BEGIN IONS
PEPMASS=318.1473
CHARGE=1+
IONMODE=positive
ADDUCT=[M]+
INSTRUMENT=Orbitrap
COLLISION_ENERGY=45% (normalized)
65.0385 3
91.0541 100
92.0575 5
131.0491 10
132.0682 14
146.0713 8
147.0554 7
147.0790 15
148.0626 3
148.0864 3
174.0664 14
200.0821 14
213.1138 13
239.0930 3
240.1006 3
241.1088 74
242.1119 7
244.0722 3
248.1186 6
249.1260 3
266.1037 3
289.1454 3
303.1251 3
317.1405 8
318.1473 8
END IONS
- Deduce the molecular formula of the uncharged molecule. C19H18N4O
- Diagnostic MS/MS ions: 91.0541 = benzyl/tropylium
- Identify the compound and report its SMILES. Cc1ccc2nc(-n3[nH]c(C)c(Cc4ccccc4)c3=O)[nH]c2c1
